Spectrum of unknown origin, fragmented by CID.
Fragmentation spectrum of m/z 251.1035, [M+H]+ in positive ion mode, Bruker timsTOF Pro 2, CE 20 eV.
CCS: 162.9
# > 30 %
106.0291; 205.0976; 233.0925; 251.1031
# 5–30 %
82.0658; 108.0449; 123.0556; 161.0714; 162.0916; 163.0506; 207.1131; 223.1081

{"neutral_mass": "250.0954", "precursor_ion": "C12H15N2O4+", "fragments": "233.0925 C12H13N2O3+, 205.0976 C11H13N2O2+, 106.0291 C6H4NO+", "neutral_losses": "H2O (water) to 233.0925; CH2O2 (formic acid (or H2O + CO)) to 205.0976", "formula": "C12H14N2O4", "rdbe": "7", "groups": "carboxylic acid, amide, pyridine", "smiles": "O=C(NCC1CCCO1)c1ccnc(C(=O)O)c1"}
